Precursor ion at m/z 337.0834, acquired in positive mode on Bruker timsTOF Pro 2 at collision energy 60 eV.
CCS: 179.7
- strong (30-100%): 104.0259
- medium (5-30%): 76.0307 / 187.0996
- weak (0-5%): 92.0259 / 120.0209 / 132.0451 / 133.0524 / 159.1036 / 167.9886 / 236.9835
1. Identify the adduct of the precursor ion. [M+H]+
2. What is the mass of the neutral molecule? 336.0755
3. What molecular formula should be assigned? C13H15F3N2O3S
4. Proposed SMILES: N1(C(=O)c2ccc(S(=O)(=O)C(F)(F)F)cc2)CCCC(N)C1
